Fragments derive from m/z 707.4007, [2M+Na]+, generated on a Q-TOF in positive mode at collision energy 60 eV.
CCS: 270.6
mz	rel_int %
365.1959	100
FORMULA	C19H26N4O2
FRAGMENTS	365.1959 C19H26N4NaO2+
RDBE	9
SMILES	Cc1cn(CC(=O)NCCC(=O)N2CCN(C)CC2)c2ccccc12
NAME	2-(3-methyl-1H-indol-1-yl)-N-[3-(4-methylpiperazin-1-yl)-3-oxopropyl]acetamide
